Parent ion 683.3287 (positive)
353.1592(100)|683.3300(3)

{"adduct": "[2M+Na]+", "formula": "C17H22N4O3", "precursor_ion": "C34H44N8NaO6+", "instrument": "Bruker timsTOF Pro 2", "collision_energy": "20/40/60 eV combined", "ccs": "257.4"}
